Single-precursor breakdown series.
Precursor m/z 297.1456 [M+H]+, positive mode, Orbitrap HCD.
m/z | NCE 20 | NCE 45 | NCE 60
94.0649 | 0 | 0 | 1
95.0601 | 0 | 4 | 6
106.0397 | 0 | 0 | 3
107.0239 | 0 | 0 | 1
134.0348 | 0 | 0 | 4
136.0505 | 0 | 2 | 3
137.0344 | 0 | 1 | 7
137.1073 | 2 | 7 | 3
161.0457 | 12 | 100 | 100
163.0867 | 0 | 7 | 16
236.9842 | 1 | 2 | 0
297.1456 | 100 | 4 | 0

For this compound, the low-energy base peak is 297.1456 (C15H17N6O+) and the high-energy base peak is 161.0457 (C7H5N4O+).
{"fragments": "163.0867 C9H11N2O+, 161.0457 C7H5N4O+", "formula": "C15H16N6O", "smiles": "Cn1nc2c(c1C(=O)Nc1ccc3ncnn3c1)CCCC2"}
